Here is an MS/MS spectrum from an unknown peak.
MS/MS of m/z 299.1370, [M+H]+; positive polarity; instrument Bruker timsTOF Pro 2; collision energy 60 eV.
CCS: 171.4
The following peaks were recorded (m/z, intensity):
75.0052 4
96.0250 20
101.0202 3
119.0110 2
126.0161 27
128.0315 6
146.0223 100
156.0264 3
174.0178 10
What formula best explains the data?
C15H17F3N2O
Structure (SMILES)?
O=C(c1ccc(C(F)(F)F)nc1)N1CCC(CC2CC2)C1
